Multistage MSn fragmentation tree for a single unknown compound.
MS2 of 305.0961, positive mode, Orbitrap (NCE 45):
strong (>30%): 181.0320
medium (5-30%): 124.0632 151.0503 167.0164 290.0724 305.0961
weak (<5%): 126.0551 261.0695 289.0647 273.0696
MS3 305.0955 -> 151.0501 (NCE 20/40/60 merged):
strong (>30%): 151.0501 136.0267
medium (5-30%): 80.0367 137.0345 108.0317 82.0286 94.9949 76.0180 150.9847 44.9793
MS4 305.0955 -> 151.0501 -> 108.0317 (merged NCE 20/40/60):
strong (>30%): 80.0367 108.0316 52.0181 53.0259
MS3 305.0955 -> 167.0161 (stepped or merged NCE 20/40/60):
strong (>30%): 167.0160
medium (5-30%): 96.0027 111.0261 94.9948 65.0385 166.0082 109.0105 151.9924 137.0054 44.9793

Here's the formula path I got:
C15H17N2O3S+ -(C8H10OS)-> C7H7N2O2+ -(C2H3O)-> C5H4N2O+
C15H17N2O3S+ -(C7H10N2O)-> C8H7O2S+
adduct: [M+H]+
formula: C15H16N2O3S
smiles: COc1ccc(NC(=O)c2ccc(SC)cc2OC)cn1
name: 2-methoxy-N-(6-methoxy-3-pyridinyl)-4-(methylsulfanyl)benzamide
